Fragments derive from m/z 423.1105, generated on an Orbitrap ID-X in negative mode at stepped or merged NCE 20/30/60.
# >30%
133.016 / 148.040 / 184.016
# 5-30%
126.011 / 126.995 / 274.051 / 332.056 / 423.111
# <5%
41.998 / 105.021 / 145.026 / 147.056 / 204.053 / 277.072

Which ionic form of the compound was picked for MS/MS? [M-H]-
Q: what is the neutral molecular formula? C23H21ClN2O4
Label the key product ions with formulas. 184.016 C8H7ClNO2-; 148.040 C8H6NO2-; 126.995 C6H4ClO-
Which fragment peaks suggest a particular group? 41.998 = cyanate
In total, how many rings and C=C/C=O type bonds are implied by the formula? 14
Structural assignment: COc1cccc(C=NNC(=O)COc2ccc(Cl)cc2)c1OCc1ccccc1
